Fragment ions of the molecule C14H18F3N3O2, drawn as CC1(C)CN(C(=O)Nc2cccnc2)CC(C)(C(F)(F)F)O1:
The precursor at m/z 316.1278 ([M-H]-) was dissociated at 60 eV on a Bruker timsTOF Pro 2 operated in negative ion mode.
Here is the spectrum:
{"peaks": [[68.996, 84], [93.017, 22], [93.046, 100], [94.066, 5], [98.041, 66], [105.015, 6], [119.024, 3], [122.044, 5], [124.077, 10], [126.092, 22], [131.061, 14], [138.073, 10]]}
